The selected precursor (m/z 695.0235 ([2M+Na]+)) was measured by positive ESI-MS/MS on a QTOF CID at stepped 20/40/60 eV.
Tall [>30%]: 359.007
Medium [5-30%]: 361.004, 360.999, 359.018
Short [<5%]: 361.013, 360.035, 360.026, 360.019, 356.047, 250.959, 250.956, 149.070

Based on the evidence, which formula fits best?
C11H13ClN2O6S
Candidate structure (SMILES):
CN(CC(N)=O)S(=O)(=O)c1ccc(OCC(=O)O)c(Cl)c1
